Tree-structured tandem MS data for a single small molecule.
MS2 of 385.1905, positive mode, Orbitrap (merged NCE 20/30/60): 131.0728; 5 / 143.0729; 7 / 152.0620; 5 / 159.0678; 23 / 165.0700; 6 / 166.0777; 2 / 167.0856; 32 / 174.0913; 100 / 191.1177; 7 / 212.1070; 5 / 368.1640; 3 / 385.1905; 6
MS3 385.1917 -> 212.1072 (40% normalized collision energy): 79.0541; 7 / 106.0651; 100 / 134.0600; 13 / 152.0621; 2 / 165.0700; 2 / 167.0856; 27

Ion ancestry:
C25H25N2O2+ -(C11H11NO)-> C14H14NO+
1. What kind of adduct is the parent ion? [M+H]+
2. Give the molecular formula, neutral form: C25H24N2O2
3. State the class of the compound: Benzenoids > Benzene and substituted derivatives > Diphenylmethanes
4. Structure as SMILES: COc1ccc2[nH]cc(CCNC(=O)C(c3ccccc3)c3ccccc3)c2c1
